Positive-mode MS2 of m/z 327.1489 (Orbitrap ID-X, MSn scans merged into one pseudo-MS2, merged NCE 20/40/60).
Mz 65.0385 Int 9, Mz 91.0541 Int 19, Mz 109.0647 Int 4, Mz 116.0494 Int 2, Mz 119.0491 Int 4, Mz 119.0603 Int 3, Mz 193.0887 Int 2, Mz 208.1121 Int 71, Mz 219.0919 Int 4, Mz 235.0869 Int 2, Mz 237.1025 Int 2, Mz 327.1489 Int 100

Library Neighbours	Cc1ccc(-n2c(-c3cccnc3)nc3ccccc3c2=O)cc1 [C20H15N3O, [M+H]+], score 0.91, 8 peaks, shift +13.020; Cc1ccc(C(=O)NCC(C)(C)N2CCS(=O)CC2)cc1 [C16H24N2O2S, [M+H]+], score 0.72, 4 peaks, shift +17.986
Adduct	[M+H]+
Formula	C22H18N2O
Fragments	219.0919 C15H11N2+, 91.0541 C7H7+
Smiles	Cc1cccc(-n2c(-c3ccccc3C)nc3ccccc3c2=O)c1
